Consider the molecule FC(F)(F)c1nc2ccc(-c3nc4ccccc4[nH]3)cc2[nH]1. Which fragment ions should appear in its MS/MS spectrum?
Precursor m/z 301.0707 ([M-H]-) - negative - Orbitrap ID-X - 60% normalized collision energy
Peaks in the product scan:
210.027 3
216.056 3 C14H6N3-
232.074 3 C14H8N4-
241.051 6 C15H5N4-
261.057 14 C15H6FN4-
281.064 27 C15H7F2N4-
300.062 3
301.070 100 C15H8F3N4-
